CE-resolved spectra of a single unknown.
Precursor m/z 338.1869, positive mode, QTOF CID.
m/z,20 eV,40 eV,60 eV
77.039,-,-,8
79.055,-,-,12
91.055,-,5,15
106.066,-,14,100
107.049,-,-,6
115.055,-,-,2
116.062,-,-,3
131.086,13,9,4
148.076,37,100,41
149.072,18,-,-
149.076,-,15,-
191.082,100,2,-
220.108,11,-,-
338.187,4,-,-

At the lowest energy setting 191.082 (C10H11N2O2+) is the base peak; at the highest, 106.066 (C7H8N+) is.
Question: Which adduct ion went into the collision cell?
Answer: [M+H]+
Question: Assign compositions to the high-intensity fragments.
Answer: 220.108 C11H14N3O2+, 191.082 C10H11N2O2+, 149.072 C8H9N2O+, 148.076 C9H10NO+, 131.086 C10H11+, 106.066 C7H8N+, 91.055 C7H7+, 79.055 C6H7+
Question: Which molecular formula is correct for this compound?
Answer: C20H23N3O2
Question: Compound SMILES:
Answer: CC(=O)Nc1cccc(CNC(=O)N2CC(C)C2c2ccccc2)c1
